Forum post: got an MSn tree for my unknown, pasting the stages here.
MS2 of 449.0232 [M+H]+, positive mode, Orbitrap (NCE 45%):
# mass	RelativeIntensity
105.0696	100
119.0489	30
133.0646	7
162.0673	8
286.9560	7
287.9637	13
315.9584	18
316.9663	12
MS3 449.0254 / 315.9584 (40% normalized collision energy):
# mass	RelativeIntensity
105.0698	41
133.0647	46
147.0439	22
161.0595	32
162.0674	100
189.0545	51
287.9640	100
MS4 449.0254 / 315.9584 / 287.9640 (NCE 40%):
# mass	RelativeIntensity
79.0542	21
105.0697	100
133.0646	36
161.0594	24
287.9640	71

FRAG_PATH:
C20H18IO4+, minus C9H9O gives C11H9IO3+, minus CO gives C10H9IO2+
{"formula": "C20H17IO4", "smiles": "Cc1ccc(C(=O)COc2ccc3c(C)c(C)c(=O)oc3c2I)cc1", "name": "8-iodo-3,4-dimethyl-7-[2-(4-methylphenyl)-2-oxoethoxy]-2H-chromen-2-one"}
